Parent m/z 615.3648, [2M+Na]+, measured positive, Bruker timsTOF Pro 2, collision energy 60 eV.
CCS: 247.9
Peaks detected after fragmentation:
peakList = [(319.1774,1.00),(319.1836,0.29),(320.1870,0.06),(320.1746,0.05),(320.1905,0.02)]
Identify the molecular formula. C19H24N2O
Ion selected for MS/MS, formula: C38H48N4NaO2+
What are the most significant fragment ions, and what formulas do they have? 319.1774 C19H24N2NaO+
